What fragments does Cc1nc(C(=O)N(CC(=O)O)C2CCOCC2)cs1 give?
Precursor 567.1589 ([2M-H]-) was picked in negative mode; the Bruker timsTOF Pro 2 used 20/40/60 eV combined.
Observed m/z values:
- Abundant (> 30 %): 283.0761 [C12H15N2O4S-]
- Less abundant (5–30 %): 198.0593
- Low abundance (≤ 5 %): 152.0512; 152.0550; 154.0206 [C6H6N2OS-]; 155.0276 [C6H7N2OS-]; 205.0986
CCS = 231.8
